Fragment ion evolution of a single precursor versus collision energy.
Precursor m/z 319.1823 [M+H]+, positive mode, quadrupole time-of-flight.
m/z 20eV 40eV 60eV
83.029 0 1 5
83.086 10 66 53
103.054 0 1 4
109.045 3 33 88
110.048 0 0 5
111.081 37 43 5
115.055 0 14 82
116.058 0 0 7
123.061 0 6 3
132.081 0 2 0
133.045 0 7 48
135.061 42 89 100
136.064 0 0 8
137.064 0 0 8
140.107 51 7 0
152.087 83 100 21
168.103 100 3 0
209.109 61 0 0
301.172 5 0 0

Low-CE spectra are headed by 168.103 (C9H14NO2+); high-CE spectra are headed by 135.061 (C9H8F+).
{"fragments": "209.109 C11H14FN2O+; 168.103 C9H14NO2+; 152.087 C9H11FN+; 140.107 C8H14NO+; 135.061 C9H8F+; 133.045 C9H6F+; 115.055 C9H7+; 111.081 C7H11O+", "formula": "C18H23FN2O2", "smiles": "O=C(CC1CCCC1)NCC(=O)NC1CC1c1ccc(F)cc1"}
